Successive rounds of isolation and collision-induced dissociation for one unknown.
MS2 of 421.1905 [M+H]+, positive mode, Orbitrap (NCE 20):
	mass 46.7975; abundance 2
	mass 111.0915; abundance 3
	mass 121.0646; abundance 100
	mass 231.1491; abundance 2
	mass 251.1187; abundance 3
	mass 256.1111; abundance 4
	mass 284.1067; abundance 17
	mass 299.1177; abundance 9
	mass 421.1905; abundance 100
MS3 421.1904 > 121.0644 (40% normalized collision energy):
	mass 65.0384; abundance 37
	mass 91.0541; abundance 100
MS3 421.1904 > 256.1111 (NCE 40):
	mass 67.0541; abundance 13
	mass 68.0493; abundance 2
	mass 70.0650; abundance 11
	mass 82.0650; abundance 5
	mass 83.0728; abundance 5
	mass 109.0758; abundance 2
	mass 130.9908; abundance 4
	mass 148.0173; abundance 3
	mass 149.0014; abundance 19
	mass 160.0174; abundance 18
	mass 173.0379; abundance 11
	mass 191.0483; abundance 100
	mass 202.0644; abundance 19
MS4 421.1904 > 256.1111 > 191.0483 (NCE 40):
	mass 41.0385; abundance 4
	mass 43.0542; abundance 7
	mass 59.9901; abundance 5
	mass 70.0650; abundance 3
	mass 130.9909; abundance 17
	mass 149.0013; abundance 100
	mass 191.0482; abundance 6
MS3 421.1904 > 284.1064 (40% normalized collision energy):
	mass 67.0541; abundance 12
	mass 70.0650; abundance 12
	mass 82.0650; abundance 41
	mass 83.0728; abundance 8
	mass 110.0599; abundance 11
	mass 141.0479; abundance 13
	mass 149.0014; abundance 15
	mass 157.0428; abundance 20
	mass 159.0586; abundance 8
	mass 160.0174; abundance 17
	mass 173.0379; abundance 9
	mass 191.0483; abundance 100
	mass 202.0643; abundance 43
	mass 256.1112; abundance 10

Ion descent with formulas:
C20H29N4O4S+ -(C12H20N4O3S)-> C8H9O+
C20H29N4O4S+ -(C9H11NO2)-> C11H18N3O2S+
C20H29N4O4S+ -(C8H11NO)-> C12H18N3O3S+
Question: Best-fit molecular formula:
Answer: C20H28N4O4S
Question: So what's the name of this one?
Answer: N-[(2-METHOXYPHENYL)METHYL]-1-{[1-(PROPAN-2-YL)-1H-IMIDAZOL-4-YL]SULFONYL}PIPERIDINE-4-CARBOXAMIDE
Question: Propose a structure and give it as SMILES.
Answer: COc1ccccc1CNC(=O)C1CCN(S(=O)(=O)c2cn(C(C)C)cn2)CC1
